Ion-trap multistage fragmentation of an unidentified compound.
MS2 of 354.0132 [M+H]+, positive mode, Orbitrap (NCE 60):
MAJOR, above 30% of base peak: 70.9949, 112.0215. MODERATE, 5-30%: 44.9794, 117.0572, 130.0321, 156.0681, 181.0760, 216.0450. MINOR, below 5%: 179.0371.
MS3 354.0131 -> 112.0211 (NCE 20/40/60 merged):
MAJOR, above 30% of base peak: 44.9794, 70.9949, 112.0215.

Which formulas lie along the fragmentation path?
C14H13ClN3O2S2+ -(C9H7ClN2O2S)-> C5H6NS+
FORMULA: C14H12ClN3O2S2
SMILES: Cc1nc(CS(=O)(=O)c2nccn2-c2cccc(Cl)c2)cs1
